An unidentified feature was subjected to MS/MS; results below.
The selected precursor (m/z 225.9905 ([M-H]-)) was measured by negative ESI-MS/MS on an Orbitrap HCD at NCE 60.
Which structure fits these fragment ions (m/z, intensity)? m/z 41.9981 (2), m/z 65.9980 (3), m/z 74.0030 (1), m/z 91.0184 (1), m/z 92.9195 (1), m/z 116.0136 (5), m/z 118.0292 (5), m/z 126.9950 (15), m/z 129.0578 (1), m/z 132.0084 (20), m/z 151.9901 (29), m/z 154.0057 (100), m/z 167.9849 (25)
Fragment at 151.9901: C7H3ClNO-
What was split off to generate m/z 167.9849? C2H2O2
Marker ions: 41.9981 = cyanate
What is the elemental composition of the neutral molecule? C9H6ClNO4
What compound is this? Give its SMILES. O=C(O)Cn1c(=O)oc2ccc(Cl)cc21
